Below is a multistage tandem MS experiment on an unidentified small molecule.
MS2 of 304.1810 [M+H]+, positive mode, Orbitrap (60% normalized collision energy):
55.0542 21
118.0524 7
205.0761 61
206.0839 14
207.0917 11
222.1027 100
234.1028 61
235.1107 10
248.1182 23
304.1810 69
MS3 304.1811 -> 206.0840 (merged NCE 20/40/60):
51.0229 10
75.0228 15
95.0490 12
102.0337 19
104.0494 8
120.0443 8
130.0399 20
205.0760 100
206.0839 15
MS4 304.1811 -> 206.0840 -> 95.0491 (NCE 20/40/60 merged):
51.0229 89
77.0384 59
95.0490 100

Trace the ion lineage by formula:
C20H22N3+ -(C6H12N)-> C14H10N2+
FORMULA: C20H21N3
SMILES: CC1CCCCN1c1nc(-c2ccccc2)nc2ccccc12
